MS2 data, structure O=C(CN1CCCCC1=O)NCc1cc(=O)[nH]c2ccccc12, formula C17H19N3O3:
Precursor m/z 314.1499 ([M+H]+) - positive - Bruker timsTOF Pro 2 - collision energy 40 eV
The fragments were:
strong (>30%): 84.0817 [C5H10N+] 112.0762 [C6H10NO+]
medium (5-30%): 140.0712 [C7H10NO2+]
